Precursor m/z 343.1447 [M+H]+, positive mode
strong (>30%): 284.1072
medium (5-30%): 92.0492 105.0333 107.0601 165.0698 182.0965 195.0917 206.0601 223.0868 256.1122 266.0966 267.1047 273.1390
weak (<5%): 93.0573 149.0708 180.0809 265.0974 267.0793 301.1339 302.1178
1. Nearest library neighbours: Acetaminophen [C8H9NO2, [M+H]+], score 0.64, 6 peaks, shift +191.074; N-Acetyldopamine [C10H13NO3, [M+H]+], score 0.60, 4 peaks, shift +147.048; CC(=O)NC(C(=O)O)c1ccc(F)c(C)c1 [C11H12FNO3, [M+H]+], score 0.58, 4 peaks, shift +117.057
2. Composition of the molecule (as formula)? C22H18N2O2
3. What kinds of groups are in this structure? lactam; benzene ring
4. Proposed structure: CC1=NN(c2ccccc2)C(=O)C(c2ccccc2)(c2ccccc2)O1
5. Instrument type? Orbitrap ID-X
6. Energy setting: 30% (normalized)
